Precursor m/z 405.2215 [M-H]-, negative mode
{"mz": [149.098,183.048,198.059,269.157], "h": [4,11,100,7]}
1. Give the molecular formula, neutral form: C22H34N2O3S
2. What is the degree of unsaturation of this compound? 7
3. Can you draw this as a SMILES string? Cc1cc(C)c(S(=O)(=O)N2CCC(C(=O)NC3CCCCCC3)CC2)c(C)c1
4. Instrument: Bruker timsTOF Pro 2
5. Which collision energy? 40 eV
6. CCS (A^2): 201.2
